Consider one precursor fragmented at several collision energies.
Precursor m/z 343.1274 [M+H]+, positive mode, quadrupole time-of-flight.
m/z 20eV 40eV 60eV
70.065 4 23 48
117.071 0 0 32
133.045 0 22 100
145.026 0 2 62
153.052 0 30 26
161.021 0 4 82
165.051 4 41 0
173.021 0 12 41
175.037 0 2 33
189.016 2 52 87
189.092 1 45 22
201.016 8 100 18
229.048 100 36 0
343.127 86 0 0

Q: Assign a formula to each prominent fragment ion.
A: 229.048 C11H8F3O2+; 201.016 C9H4F3O2+; 189.016 C8H4F3O2+; 175.037 C8H6F3O+; 173.021 C8H4F3O+; 165.051 C10H7F2+; 161.021 C7H4F3O+; 145.026 C7H4F3+
Q: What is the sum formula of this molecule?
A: C16H17F3N2O3
Q: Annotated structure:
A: C=CCOc1ccc(C(F)(F)F)cc1C(=O)NC1CCC(=O)NC1
Q: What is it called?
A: N-(6-oxopiperidin-3-yl)-2-(prop-2-en-1-yloxy)-5-(trifluoromethyl)benzamide
